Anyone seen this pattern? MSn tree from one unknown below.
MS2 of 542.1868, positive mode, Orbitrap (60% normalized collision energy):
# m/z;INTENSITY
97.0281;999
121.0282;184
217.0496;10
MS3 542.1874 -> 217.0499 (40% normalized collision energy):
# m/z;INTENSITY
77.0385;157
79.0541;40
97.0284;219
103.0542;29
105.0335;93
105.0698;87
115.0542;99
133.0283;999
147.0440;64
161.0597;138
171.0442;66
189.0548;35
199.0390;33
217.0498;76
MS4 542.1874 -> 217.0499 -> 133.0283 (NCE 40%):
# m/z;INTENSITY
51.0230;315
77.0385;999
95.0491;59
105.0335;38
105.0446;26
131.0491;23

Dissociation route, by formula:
C24H32NO13+ -(C12H23NO9)-> C12H9O4+ -(C4H4O2)-> C8H5O2+
1. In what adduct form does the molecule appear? [M+NH4]+
2. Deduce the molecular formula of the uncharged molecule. C24H28O13
3. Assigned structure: O=C(OCC1(O)COC(OC2C(Oc3ccc(O)cc3)OC(CO)C(O)C2O)C1O)c1ccc(O)cc1
4. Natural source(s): Myrsine seguinii
